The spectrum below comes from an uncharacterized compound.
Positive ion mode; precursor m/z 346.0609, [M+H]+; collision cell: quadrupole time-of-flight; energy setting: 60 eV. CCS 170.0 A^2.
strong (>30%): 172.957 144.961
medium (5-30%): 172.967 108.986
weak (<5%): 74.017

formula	C15H17Cl2NO4
smiles	O=C(O)CCN(C(=O)c1cc(Cl)ccc1Cl)C1CCOCC1
